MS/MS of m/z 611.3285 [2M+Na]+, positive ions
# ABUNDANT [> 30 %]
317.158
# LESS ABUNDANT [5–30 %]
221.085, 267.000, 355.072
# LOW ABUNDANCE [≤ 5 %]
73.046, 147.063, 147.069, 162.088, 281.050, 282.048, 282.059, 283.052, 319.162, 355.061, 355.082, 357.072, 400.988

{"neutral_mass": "294.1692", "formula": "C14H22N4O3", "smiles": "O=C(O)CCC1CCCCN1C(=O)CCCn1cncn1", "instrument": "Bruker timsTOF Pro 2", "collision_energy": "40 eV", "ccs": "230.7"}
